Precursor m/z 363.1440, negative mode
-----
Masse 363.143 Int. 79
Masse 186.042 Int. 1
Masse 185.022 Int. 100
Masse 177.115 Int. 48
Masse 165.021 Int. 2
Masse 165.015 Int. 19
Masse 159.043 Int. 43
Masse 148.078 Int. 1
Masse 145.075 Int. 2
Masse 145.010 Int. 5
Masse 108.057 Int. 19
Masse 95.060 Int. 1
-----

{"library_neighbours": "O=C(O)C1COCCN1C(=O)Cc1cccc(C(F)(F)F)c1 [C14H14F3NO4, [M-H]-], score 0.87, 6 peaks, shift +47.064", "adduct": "[M-H]-", "candidate_formulas": "C10H21ClF4N8 (-0.3 ppm), C18H19F3N4O (+0.5 ppm), C17H29FO3S2 (-8.1 ppm), C15H23ClF2N4O2 (+9.7 ppm); 81 CHNOPSFCl formulas within 10 ppm", "formula": "C18H19F3N4O", "fragments": "185.022 C9H4F3O-; 177.115 C9H13N4-; 159.043 C8H6F3-", "smiles": "Cc1nccc(N2CCN(C(=O)Cc3cccc(C(F)(F)F)c3)CC2)n1", "instrument": "Bruker timsTOF Pro 2", "collision_energy": "20/40/60 eV combined", "ccs": "191.4"}
